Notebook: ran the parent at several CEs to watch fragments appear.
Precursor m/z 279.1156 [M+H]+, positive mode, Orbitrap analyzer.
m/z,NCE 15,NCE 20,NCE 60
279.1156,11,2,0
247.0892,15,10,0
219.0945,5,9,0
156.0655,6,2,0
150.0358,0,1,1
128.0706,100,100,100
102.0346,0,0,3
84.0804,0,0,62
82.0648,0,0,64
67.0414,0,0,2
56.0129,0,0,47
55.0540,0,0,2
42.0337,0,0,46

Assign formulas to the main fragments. 247.0892 C10H13F2N2O3+, 128.0706 C6H10NO2+, 84.0804 C5H10N+, 82.0648 C5H8N+, 56.0129 C2H2NO+, 42.0337 C2H4N+
Formula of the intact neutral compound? C11H16F2N2O4
Resolved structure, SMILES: C(F)(F)OC1CN(C(=O)C2CCCN2C(=O)OC)C1
